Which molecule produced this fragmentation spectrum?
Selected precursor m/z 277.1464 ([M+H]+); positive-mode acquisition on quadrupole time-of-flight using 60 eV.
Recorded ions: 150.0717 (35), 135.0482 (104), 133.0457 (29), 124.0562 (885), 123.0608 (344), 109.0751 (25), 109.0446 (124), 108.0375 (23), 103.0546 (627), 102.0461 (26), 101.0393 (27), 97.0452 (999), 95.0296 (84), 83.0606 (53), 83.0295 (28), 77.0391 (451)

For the [M+H]+ case the neutral comes to 277.1464 - 1.0073 = 276.1391 Da.
Of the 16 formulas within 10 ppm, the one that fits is C14H17FN4O (+1.8 ppm, RDBE 8).
MS2 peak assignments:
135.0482 C8H6FN+, loss of C6H12N3O
124.0562 C7H7FN+, loss of C7H11N3O
123.0608 C8H8F+, loss of C6H10N4O
109.0446 C7H6F+, loss of C7H12N4O; fluorobenzyl
97.0452 C6H6F+, loss of C8H12N4O
95.0296 C6H4F+, loss of C8H14N4O
77.0391 C6H5+, loss of C8H13FN4O; phenyl
Assign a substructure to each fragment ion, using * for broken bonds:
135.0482 *CNC(*)c1ccc(F)cc1
124.0562 *NC(*)c1ccc(F)cc1
109.0446 *C(*)c1ccc(F)cc1
97.0452 *c1ccc(F)cc1
Formula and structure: C14H17FN4O; C(CNC(C(N)=O)c1ccc(F)cc1)n1cc(C)cn1
